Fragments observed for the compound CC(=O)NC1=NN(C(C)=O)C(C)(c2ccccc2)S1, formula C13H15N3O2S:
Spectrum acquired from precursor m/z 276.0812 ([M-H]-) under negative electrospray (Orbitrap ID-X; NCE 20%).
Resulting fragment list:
**TALL (> 30 %)** 140.046
**MEDIUM (5–30 %)** 83.025 / 276.080
**SHORT (≤ 5 %)** 98.036
